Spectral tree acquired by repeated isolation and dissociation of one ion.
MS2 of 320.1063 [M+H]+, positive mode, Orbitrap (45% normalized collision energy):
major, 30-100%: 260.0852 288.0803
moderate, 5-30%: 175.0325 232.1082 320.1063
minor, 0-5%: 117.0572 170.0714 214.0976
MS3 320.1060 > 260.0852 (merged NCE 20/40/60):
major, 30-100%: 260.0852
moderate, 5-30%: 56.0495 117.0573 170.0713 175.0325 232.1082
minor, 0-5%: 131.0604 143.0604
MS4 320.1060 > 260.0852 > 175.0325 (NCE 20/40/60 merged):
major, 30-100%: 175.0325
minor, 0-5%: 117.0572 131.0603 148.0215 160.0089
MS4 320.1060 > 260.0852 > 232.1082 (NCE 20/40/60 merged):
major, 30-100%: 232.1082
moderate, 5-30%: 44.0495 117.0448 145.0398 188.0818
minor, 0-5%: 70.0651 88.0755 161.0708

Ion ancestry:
C15H18N3O3S+ -(C2H4O2)-> C13H14N3OS+ -(C4H7NO)-> C9H7N2S+
1. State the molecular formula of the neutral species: C15H17N3O3S
2. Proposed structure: c1ccc2nc(SCC(=O)OC)nc(N3CCOCC3)c2c1
